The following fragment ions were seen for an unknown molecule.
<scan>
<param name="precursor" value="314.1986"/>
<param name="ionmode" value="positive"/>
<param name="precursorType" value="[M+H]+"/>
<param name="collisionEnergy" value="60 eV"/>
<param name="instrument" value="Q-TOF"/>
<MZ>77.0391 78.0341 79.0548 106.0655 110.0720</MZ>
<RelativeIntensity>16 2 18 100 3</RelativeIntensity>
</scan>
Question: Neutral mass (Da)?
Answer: 313.1903
Question: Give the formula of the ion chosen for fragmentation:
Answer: C17H24N5O+
Question: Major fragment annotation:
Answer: 110.0720 C5H8N3+; 106.0655 C7H8N+; 77.0391 C6H5+
Question: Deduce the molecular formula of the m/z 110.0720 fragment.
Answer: C5H8N3+
Question: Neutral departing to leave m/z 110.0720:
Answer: C12H16N2O
Question: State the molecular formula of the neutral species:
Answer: C17H23N5O
Question: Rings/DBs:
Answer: 9
Question: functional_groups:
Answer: methoxy; tertiary amine; pyridine; pyrrolidine
Question: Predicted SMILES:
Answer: COC1CC(c2nnc3n2CCC3)N(Cc2cccnc2C)C1
